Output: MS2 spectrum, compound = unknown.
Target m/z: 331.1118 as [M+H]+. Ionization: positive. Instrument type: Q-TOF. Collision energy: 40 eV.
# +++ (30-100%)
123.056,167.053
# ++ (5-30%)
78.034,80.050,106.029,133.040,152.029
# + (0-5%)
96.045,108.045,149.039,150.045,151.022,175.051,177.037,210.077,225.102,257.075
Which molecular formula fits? C17H18N2O3S. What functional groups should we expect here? ester, amide, methoxy, thioether, benzene ring, pyridine. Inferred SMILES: COC(=O)CC(NC(=O)c1cccnc1)c1ccc(SC)cc1.
